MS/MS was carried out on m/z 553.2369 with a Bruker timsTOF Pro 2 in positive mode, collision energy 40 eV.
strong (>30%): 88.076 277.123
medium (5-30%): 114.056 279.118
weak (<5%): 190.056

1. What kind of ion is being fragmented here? [2M+H]+
2. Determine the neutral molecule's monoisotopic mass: 276.1144
3. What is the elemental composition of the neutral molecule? C11H20N2O4S
4. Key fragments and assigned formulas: 114.056 C5H8NO2+, 88.076 C4H10NO+
5. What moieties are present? sulfone, urea, morpholine
6. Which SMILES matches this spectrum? O=C(NCC1CCCCS1(=O)=O)N1CCOCC1
